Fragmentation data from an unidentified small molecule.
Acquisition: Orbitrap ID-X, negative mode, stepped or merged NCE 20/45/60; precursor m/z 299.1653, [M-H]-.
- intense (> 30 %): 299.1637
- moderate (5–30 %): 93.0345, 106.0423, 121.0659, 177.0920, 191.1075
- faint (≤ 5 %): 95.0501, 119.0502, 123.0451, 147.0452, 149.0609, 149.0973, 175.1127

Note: [M-H]- assumed; M = 299.1653 + 1.0073 = 300.1726 Da.
5 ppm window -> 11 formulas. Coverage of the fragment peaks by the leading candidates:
C19H24O3 +0.1 ppm, 100%
C10H26FN4O3P -0.3 ppm, 59%
C9H22F2N6O3 +1.4 ppm, 59%
C13H25N4O2P +3.5 ppm, 100%
C16H25FO4 -3.7 ppm, 98%
Coverage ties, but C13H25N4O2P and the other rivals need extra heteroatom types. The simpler C19H24O3 is right (+0.1 ppm; RDBE 8).
Given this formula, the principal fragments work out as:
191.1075 C12H15O2-, loss of C7H8O
177.0920 C11H13O2-, loss of C8H10O
149.0609 C9H9O2-, loss of C10H14O
121.0659 C8H9O-, loss of C11H14O2
106.0423 C7H6O-, loss of C12H17O2
93.0345 C6H5O-, loss of C13H18O2
Substructure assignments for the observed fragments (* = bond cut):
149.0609 *C(O)CCc1ccc(O)cc1
The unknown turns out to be (+)-Centrolobol; its formula is C19H24O3 and its SMILES is Oc1ccc(CCCCC(O)CCc2ccc(O)cc2)cc1.
Which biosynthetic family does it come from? Shikimates and Phenylpropanoids / Diarylheptanoids / Linear diarylheptanoids
Taxa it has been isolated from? Parthenocissus tricuspidata, Acer maximowiczianum, Centrolobium tomentosum and 5 more
